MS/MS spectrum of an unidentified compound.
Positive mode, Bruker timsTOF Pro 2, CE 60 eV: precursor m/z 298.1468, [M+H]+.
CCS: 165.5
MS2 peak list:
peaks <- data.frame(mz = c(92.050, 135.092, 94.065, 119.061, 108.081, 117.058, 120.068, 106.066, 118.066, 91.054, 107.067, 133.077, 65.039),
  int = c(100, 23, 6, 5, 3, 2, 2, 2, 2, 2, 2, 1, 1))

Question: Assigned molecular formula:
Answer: C16H16FN5
Question: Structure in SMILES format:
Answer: CN(C)c1ncccc1CNc1ncnc2c(F)cccc12
